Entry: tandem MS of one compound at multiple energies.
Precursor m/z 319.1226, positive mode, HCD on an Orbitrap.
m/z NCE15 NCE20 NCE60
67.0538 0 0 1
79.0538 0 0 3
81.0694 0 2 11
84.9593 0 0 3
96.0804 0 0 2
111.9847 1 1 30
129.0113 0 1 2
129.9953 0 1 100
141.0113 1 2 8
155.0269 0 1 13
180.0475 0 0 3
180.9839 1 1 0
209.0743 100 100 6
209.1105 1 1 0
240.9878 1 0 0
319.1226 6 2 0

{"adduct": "[M+H]+", "fragments": "209.0743 C10H13N2OS+, 155.0269 C6H7N2OS+, 111.9847 C4H2NOS+, 81.0694 C6H9+", "formula": "C15H18N4O2S", "smiles": "Cc1cnc(OCC2CCCN(C(=O)c3cscn3)C2)nc1"}
